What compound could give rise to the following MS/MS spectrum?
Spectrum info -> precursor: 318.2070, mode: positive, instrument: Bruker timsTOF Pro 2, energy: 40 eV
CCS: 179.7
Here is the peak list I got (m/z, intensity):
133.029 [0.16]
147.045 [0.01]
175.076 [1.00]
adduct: [M+H]+
precursor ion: C19H28NO3+
formula: C19H27NO3
groups: amide, alcohol, benzene ring, piperidine
smiles: CCCC1(O)CCN(C(=O)c2cccc3c2OCC3(C)C)CC1
